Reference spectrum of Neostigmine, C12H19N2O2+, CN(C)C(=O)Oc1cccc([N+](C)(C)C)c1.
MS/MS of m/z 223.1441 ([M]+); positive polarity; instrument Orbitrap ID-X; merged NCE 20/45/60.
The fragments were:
strong (>30%): 72.044 [C3H6NO+] 223.144 [C12H19N2O2+]
medium (5-30%): 208.121 [C11H16N2O2+]
weak (<5%): 150.091 [C9H12NO+] 151.099 [C9H13NO+]
